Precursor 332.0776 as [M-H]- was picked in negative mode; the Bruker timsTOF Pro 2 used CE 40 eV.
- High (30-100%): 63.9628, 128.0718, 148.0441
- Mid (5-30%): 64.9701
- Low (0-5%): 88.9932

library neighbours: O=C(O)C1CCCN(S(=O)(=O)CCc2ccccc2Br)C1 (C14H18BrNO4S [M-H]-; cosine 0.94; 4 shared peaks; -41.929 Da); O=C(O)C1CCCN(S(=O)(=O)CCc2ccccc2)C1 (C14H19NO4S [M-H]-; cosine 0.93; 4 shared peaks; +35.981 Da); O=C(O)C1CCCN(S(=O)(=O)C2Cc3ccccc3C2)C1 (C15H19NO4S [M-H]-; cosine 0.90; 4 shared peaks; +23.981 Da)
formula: C14H17F2NO4S
precursor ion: C14H16F2NO4S-
fragments: 148.0441 C5H10NO2S-; 128.0718 C6H10NO2-; 63.9628 O2S-
smiles: O=C(O)C1CCCN(S(=O)(=O)CCc2c(F)cccc2F)C1
